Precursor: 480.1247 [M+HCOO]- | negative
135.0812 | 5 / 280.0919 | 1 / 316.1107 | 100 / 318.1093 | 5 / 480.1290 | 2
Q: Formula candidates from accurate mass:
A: C23H19ClFN5O (+0.6 ppm), C22H26ClNO4S (-1.4 ppm), C13H26ClN3O11 (+2.1 ppm), C26H15F2N5 (-7.0 ppm); 224 CHNOPSFCl formulas within 10 ppm
Q: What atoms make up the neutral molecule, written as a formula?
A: C22H26ClNO4S
Q: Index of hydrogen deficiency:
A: 10
Q: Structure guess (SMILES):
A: Cc1cc(C)c(OCC(=O)N(Cc2cccc(Cl)c2)C2CCS(=O)(=O)C2)c(C)c1
Q: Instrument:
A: Bruker timsTOF Pro 2
Q: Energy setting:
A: 20 eV
Q: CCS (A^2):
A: 213.3
